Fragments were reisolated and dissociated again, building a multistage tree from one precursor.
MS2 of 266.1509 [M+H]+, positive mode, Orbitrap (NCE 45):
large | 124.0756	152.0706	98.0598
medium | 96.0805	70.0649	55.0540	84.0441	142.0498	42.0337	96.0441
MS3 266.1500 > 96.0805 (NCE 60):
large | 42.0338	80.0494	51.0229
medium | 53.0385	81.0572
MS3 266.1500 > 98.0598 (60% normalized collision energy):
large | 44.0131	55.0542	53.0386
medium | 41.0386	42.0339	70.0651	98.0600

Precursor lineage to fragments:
C13H20N3O3+ -(C7H10N2O3)-> C6H10N+
C13H20N3O3+ -(C8H12N2O2)-> C5H8NO+
1. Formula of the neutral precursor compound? C13H19N3O3
2. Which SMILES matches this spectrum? Cc1nc(C(C)C)oc1C(=O)N1CCC(C(N)=O)C1
